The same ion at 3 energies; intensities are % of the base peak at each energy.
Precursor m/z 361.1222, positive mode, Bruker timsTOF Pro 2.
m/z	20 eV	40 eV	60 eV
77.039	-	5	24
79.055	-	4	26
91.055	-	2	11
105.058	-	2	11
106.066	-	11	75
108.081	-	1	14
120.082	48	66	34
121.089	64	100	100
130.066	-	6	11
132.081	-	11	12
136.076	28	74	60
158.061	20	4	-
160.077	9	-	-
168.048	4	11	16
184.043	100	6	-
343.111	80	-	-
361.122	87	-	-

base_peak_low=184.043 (C8H10NO2S+); base_peak_high=121.089 (C8H11N+)
{"adduct": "[M+H]+", "formula": "C18H20N2O4S", "smiles": "CN(C)c1ccc(S(=O)(=O)Nc2ccc(C3CC3C(=O)O)cc2)cc1"}
